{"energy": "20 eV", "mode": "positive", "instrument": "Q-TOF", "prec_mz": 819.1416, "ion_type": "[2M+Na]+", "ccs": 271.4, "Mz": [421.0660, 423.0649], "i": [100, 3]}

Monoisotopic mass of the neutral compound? 398.0759. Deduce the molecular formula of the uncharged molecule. C20H18N2O3S2. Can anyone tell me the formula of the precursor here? C40H36N4NaO6S4+.
